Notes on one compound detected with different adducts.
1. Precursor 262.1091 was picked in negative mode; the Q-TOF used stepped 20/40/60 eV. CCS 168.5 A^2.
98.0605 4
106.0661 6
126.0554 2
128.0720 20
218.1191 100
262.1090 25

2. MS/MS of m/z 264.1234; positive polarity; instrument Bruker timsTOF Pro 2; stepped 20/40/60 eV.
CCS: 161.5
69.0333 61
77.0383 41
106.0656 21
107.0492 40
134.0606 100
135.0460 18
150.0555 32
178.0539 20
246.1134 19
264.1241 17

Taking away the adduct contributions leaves 263.1164 from 262.1091 as [M-H]-, 263.1161 from 264.1234 as [M+H]+.
Q: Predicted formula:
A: C14H17NO4
Q: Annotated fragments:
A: from the [M-H]- precursor, 218.1191 C13H16NO2-; 128.0720 C6H10NO2-; 106.0661 C7H8N-; 98.0605 C5H8NO-
Q: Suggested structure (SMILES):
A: Cc1ccc(C(=O)O)cc1NC(=O)CC1CCOC1
